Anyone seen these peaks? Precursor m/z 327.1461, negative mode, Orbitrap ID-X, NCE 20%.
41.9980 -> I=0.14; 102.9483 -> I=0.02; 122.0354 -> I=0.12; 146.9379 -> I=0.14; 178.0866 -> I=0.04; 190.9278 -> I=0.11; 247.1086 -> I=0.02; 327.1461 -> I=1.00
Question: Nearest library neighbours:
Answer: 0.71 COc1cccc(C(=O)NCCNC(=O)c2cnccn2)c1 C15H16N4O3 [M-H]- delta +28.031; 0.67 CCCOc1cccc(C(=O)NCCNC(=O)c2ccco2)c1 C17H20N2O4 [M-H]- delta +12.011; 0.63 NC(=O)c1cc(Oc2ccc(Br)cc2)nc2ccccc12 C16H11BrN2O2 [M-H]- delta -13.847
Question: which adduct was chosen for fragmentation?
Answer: [M-H]-
Question: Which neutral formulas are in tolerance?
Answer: C15H22F2N4S (+0.2 ppm), C17H20N4O3 (-0.5 ppm), C14H24ClF3N2O (+1.4 ppm), C12H21ClN8O (+2.1 ppm), C11H26Cl2N6O (-3.5 ppm); 23 CHNOPSFCl formulas within 5 ppm
Question: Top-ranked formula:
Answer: C17H20N4O3
Question: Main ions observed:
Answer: 178.0866 C10H12NO2-; 122.0354 C5H4N3O-; 41.9980 CNO-
Question: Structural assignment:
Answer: CC(C)Oc1ccc(C(=O)NCCNC(=O)c2cnccn2)cc1
Question: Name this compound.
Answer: N-{2-[(4-isopropoxybenzoyl)amino]ethyl}-2-pyrazinecarboxamide
